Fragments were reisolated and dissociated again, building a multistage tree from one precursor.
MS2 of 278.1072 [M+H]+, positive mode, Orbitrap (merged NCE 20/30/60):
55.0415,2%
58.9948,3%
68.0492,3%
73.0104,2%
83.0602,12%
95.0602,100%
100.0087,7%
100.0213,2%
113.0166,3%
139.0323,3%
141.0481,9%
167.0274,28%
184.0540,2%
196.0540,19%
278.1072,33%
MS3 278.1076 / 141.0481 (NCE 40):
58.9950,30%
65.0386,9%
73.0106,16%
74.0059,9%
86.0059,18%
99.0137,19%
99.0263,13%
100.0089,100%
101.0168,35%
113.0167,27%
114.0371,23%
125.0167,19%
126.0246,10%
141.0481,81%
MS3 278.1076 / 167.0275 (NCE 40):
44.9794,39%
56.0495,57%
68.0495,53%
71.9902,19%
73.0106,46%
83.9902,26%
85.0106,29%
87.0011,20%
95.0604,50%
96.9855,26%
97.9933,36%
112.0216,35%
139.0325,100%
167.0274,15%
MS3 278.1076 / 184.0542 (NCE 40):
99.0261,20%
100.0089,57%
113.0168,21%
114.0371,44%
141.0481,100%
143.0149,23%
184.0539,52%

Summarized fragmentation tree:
C12H16N5OS+, minus C6H7N3O gives C6H9N2S+
C12H16N5OS+, minus C5H9N3 gives C7H7N2OS+
C12H16N5OS+, minus C5H6N2 gives C7H10N3OS+
What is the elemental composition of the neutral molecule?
C12H15N5OS
Candidate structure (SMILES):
Cn1nccc1CNC(=O)c1cnc(NC2CC2)s1
